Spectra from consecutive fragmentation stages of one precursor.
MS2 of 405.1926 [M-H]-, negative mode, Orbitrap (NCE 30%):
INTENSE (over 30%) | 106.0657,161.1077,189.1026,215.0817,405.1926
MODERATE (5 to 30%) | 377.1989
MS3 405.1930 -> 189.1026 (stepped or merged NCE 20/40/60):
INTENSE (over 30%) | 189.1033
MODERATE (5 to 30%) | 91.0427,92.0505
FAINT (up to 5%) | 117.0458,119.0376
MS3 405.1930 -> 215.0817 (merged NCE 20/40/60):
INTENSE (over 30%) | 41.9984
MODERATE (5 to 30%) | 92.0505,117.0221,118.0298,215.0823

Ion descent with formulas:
C23H25N4O3- -(C12H12N2O2)-> C11H13N2O-
C23H25N4O3- -(C11H14N2O)-> C12H11N2O2-
FORMULA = C23H26N4O3
SMILES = O=C(Nc1ccc(C(=O)N2CCCC2)cc1)C(=O)N1CCN(c2ccccc2)CC1
